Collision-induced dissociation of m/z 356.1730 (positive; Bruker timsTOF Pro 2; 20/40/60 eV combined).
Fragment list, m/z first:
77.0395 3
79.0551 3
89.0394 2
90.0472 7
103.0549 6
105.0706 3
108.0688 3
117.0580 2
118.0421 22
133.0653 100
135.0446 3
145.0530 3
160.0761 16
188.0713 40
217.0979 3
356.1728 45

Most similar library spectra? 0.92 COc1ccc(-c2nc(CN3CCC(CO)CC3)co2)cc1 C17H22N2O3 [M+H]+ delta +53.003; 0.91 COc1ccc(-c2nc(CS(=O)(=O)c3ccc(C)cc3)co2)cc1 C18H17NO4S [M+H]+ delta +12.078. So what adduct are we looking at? [M+H]+. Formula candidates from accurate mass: C15H22FN5O4 (+0.4 ppm), C11H27ClN7O2P (+1.4 ppm), C18H21N5O3 (+3.6 ppm), C18H29NO2S2 (+4.9 ppm), C15H31ClNO4P (-6.2 ppm); 46 CHNOPSFCl formulas within 10 ppm. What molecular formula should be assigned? C18H21N5O3. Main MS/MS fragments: 217.0979 C12H13N2O2+; 188.0713 C11H10NO2+; 160.0761 C10H10NO+; 118.0421 C6H4N3+; 108.0688 C6H8N2+; 90.0472 C7H6+. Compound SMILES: COc1ccc(-c2nc(CN3CC(OC)C(c4c[nH]nn4)C3)co2)cc1.
